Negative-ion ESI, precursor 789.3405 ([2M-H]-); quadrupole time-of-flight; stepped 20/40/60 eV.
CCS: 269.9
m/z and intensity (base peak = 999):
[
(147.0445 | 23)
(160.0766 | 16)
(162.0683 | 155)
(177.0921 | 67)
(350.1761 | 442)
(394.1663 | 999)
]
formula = C23H25NO5
precursor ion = C46H49N2O10-
smiles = COc1cc2c(cc1OC)C(CC(=O)O)N(C(=O)c1ccc3c(c1)CCC3)CC2
name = 2-[2-(2,3-dihydro-1H-indene-5-carbonyl)-6,7-dimethoxy-1,2,3,4-tetrahydroisoquinolin-1-yl]acetic acid
